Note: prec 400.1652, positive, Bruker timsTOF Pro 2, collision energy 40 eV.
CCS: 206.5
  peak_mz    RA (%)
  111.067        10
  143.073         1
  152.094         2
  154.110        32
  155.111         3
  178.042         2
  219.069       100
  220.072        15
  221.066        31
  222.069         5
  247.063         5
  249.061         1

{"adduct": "[M+H]+", "neutral_mass": "399.1574", "formula": "C19H22ClN7O", "precursor_ion": "C19H23ClN7O+", "smiles": "O=C(Cc1c(C)nn(-c2ccc(Cl)cc2)c1C)N1CCN(c2nc[nH]n2)CC1"}
